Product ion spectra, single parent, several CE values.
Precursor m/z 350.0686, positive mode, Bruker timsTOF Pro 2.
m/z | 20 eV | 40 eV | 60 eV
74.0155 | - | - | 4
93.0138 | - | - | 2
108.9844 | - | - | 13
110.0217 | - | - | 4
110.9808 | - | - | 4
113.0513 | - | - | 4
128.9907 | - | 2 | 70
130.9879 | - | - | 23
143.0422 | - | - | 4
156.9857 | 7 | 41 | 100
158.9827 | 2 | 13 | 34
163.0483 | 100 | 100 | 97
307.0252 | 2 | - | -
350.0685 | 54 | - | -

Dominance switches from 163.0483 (C6H6F3N2+) to 156.9857 (C7H3ClFO+) across the collision energy range.
adduct	[M+H]+
fragments	163.0483 C6H6F3N2+, 156.9857 C7H3ClFO+, 128.9907 C6H3ClF+, 108.9844 C6H2Cl+
formula	C14H12ClF4N3O
name	4-chloro-2-fluoro-N-methyl-N-{[1-(2,2,2-trifluoroethyl)-1H-imidazol-2-yl]methyl}benzamide
smiles	FC(F)(F)Cn1ccnc1CN(C)C(=O)c1ccc(Cl)cc1F
